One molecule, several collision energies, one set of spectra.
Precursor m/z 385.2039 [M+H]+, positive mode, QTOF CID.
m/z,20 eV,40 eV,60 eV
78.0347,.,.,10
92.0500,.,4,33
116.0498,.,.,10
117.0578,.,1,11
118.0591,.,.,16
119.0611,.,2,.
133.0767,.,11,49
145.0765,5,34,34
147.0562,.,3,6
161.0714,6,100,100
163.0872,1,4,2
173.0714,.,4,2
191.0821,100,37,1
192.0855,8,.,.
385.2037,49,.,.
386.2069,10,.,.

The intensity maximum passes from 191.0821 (C10H11N2O2+) at low energy to 161.0714 (C9H9N2O+) at high energy.
{"fragments": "191.0821 C10H11N2O2+, 161.0714 C9H9N2O+, 145.0765 C9H9N2+, 92.0500 C6H6N+", "formula": "C21H25FN4O2", "smiles": "C1(C)CN(c2ccccc2F)CCN1C(=O)c1cccnc1N1CCOCC1"}
